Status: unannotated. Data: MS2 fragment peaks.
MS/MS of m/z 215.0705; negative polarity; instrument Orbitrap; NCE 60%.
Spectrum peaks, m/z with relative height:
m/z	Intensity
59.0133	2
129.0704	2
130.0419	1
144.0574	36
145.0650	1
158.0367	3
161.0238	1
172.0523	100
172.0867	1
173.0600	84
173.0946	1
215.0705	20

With [M-H]- as the ion type, we get M = 215.0705 + 1.0073 = 216.0778.
For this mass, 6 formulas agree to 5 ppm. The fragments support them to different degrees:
C7H13N4O2P +0.8 ppm, 98%
C8H12F4O2 +2.0 ppm, 1%
C6H9FN6O2 +3.1 ppm, 99%
C13H12O3 -4.0 ppm, 99%
Equal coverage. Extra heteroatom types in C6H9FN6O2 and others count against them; C13H12O3 stands (-4.0 ppm, RDBE 8).
Subformula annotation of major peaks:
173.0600 C11H9O2-, loss of C2H2O
172.0523 C11H8O2-, loss of C2H3O
158.0367 C10H6O2-, loss of C3H5O
144.0574 C10H8O-, loss of C3H3O2
To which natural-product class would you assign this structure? Polyketides > Naphthalenes
It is Nepodin, C13H12O3; SMILES string CC(=O)c1c(C)cc2cccc(O)c2c1O.
